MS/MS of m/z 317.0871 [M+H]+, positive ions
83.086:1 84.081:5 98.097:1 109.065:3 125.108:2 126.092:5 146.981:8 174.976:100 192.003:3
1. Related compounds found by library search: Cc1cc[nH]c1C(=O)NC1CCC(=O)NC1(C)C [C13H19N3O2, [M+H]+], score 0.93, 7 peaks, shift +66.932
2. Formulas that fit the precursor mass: C14H15ClF2N2O2 (+2.6 ppm), C8H17ClN4O7 (+3.9 ppm), C17H16O4S (+9.2 ppm); 65 CHNOPSFCl formulas within 10 ppm
3. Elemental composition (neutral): C14H15ClF2N2O2
4. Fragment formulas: 174.976 C7H2ClF2O+, 146.981 C6H2ClF2+, 126.092 C7H12NO+
5. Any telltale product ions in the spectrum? 84.081 = tetrahydropyridinium (piperidine type)
6. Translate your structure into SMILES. C(=O)(NC1CCC(=O)NC1(C)C)c1cc(F)c(Cl)cc1F
7. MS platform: Bruker timsTOF Pro 2
8. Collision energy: 40 eV
9. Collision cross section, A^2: 170.0
